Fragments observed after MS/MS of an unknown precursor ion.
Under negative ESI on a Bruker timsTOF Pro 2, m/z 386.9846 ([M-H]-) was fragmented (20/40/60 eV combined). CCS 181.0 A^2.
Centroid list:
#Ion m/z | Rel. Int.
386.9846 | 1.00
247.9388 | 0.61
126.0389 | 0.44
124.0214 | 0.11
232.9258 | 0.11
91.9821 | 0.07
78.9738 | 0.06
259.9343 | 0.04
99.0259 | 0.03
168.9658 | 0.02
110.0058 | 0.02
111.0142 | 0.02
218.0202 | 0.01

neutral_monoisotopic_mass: 387.9915
Which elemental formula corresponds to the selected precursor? C14H16BrN2O2S2-
Assigned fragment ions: 247.9388 C7H7BrNO2S-, 126.0389 C6H8NS-, 124.0214 C6H6NS-, 91.9821 CH2NO2S-, 78.9738 HNO2S-
Which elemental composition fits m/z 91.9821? CH2NO2S-
Loss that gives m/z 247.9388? C7H9NS
Formula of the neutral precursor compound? C14H17BrN2O2S2
Anyone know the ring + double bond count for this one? 7
Groups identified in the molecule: sulfonamide; benzene ring; thiazole; aryl bromide
Please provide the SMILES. CCc1cnc(CCNS(=O)(=O)Cc2cccc(Br)c2)s1
